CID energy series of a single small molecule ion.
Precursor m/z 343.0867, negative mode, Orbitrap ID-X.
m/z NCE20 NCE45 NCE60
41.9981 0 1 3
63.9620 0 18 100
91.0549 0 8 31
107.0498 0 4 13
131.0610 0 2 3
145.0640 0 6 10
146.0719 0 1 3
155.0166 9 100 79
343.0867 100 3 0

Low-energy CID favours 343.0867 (C16H15N4O3S-), whereas high-energy CID favours 63.9620 (O2S-).
Adduct	[M-H]-
Formula	C16H16N4O3S
Smiles	O=S(=O)(Nc1cccc(-n2cn[nH]c2=O)c1C)c1ccc(C)cc1
